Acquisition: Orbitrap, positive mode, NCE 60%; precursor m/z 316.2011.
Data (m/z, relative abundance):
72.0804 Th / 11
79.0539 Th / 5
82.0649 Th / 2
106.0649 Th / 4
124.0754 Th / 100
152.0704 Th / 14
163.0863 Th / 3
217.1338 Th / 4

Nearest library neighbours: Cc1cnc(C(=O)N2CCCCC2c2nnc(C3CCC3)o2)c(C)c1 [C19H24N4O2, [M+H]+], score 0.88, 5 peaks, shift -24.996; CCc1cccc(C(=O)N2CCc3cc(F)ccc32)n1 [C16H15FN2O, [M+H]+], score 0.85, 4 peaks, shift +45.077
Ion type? [M+H]+
Monoisotopic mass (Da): 315.1947
Determine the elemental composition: C18H25N3O2
What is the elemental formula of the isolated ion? C18H26N3O2+
Formula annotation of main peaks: 217.1338 C13H17N2O+; 163.0863 C9H11N2O+; 152.0704 C8H10NO2+; 124.0754 C7H10NO+; 106.0649 C7H8N+; 79.0539 C6H7+; 72.0804 C4H10N+
Which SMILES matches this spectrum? CCc1ccnc(C(=O)N2CCC(C(=O)N3CCCC3)CC2)c1
